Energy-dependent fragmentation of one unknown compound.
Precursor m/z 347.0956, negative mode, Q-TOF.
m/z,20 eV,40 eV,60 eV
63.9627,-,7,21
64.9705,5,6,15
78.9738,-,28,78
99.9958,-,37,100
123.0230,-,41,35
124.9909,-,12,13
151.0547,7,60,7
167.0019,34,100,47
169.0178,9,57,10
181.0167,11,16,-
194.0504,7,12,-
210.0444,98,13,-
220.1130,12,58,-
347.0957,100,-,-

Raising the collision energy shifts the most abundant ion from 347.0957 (C13H20ClN4O3S-) to 99.9958 (C4H3ClN-).
1. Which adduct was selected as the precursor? [M-H]-
2. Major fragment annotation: 220.1130 C8H18N3O2S-; 210.0444 C9H9ClN3O-; 194.0504 C9H9ClN3-; 181.0167 C8H6ClN2O-; 169.0178 C7H6ClN2O-; 167.0019 C7H4ClN2O-; 151.0547 C4H11N2O2S-; 124.9909 C5H2ClN2-
3. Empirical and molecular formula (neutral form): C13H21ClN4O3S
4. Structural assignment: CCN(CC)S(=O)(=O)N1CCN(C(=O)c2cc(Cl)c[nH]2)CC1
